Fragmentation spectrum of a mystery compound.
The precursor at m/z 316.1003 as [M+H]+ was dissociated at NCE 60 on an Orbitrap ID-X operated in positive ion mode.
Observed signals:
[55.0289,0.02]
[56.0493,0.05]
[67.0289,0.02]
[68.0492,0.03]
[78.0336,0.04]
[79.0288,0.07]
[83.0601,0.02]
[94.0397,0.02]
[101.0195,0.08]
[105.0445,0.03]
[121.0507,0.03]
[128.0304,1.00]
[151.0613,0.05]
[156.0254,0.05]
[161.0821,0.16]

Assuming [M+H]+, subtracting the adduct gives 316.1003 - 1.0073 = 315.0930 Da for the neutral.
Of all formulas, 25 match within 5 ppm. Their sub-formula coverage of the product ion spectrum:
C15H11F2N5O -0.5 ppm, 100%
C7H13ClF3N9 -1.4 ppm, 97%
C10H17N7OS2 -1.8 ppm, 95%
C12H12F3N5O2 -4.1 ppm, 100%
In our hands C15H11F2N5O and C12H12F3N5O2 covered the product ions equally; we went with C15H11F2N5O (-0.5 ppm, RDBE 12).
Given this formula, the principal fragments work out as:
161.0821 C8H9N4+, loss of C7H3F2NO
156.0254 C7H4F2NO+, loss of C8H8N4
128.0304 C6H4F2N+, loss of C9H8N4O
The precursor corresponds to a C15H11F2N5O species with structure O=C(Nc1ccc(F)c(F)c1)c1ccc2nnc(C3CC3)n2n1.
